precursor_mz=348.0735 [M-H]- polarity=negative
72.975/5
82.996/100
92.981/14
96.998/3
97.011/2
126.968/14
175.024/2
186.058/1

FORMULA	C17H19NO3S2
FRAGMENTS	126.968 C5H3S2-; 82.996 C4H3S-; 72.975 C2HOS-
SMILES	COc1ccc(C(NC(=O)CS(=O)c2cccs2)C2CC2)cc1
INSTRUMENT	Bruker timsTOF Pro 2
COLLISION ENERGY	60 eV
CCS	181.8
